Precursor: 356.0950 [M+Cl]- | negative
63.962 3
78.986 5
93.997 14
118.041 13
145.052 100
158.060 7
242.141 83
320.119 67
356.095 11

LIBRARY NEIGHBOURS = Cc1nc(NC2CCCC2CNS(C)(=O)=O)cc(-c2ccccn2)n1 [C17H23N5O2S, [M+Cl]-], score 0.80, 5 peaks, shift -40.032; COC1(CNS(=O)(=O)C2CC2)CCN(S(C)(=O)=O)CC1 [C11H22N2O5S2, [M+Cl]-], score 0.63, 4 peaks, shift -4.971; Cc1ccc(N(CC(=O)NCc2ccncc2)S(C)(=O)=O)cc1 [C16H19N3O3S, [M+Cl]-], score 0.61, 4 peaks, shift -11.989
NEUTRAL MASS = 321.1259
CANDIDATE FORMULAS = C14H19N5O2S (-1.1 ppm), C12H13F2N9 (-1.9 ppm), C13H23NO6S (+3.1 ppm), C16H20ClN3O2 (+3.7 ppm); 22 CHNOPSFCl formulas within 5 ppm
FORMULA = C14H19N5O2S
FRAGMENTS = 320.119 C14H18N5O2S-; 242.141 C13H16N5-; 158.060 C8H6N4-; 145.052 C7H5N4-; 93.997 CH4NO2S-; 78.986 CH3O2S-
GROUPS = sulfonamide; pyridine; piperidine; pyrimidine
SMILES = CS(=O)(=O)N1CCC(CNc2ncnc3cnccc23)CC1
INSTRUMENT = Orbitrap ID-X, MSn scans merged into one pseudo-MS2
COLLISION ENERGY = stepped or merged NCE 15/20/40/60
